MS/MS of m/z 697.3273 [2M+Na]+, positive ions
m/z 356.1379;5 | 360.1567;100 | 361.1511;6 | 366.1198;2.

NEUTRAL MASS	337.1678
FORMULA	C21H23NO3
FRAGMENTS	360.1567 C21H23NNaO3+
SMILES	COC(=O)C(Cc1ccccc1)NC(=O)C1CCCc2ccccc21
NAME	methyl (2S)-3-phenyl-2-[(1,2,3,4-tetrahydronaphthalen-1-yl)formamido]propanoate
INSTRUMENT	Bruker timsTOF Pro 2
COLLISION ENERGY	60 eV
CCS	261.8
